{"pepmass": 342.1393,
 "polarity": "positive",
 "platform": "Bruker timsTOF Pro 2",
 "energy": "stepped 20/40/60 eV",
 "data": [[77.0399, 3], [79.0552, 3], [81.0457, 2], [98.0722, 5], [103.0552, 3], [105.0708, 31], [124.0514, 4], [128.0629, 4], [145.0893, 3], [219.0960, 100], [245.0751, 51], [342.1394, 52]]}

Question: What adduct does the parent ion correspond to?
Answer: [M+H]+
Question: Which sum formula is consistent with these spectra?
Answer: C17H19N5OS
Question: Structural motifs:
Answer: urea; benzene ring; pyrazole; thiazole
Question: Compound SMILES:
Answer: Cc1ccc(Cc2sc(NC(=O)Nc3c[nH]nc3C)nc2C)cc1
